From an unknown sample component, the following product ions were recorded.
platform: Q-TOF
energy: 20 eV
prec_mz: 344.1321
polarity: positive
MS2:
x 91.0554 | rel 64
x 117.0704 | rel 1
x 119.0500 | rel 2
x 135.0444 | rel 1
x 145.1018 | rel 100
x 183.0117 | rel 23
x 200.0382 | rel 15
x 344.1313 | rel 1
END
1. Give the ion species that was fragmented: [M+H]+
2. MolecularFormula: C19H21NO3S
3. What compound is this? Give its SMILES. O=S(=O)(NCC1(c2ccccc2)CCC1)c1ccc2c(c1)CCO2
